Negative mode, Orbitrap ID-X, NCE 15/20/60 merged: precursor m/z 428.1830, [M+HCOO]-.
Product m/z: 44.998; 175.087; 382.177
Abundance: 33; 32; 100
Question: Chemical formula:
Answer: C21H25N3O4
Question: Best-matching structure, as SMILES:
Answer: COc1ccccc1CN(CCO)C(=O)c1ccc2c(c1)NC(=O)C(C)N2C
